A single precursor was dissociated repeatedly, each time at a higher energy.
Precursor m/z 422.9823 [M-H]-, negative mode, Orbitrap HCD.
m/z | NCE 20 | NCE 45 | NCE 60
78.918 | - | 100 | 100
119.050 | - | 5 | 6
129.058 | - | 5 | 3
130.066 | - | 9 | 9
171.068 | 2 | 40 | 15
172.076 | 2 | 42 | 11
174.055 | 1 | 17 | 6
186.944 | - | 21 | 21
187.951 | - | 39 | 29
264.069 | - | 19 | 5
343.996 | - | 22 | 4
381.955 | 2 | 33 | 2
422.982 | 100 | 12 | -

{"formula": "C17H14BrFN2O3S", "smiles": "Cc1noc(C)c1-c1ccc(S(=O)(=O)Nc2ccc(Br)cc2F)cc1", "name": "N-(4-BROMO-2-FLUOROPHENYL)-4-(3,5-DIMETHYL-1,2-OXAZOL-4-YL)BENZENE-1-SULFONAMIDE"}
